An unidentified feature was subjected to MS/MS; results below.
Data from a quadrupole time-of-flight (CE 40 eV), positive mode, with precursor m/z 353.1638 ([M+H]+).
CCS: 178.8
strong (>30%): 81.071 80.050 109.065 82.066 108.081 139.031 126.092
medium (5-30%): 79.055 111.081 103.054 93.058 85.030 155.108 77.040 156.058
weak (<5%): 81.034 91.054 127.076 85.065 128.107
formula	C18H25ClN2O3
smiles	CCOC1CC(NC(=O)NCCc2cccc(Cl)c2)C12CCCO2
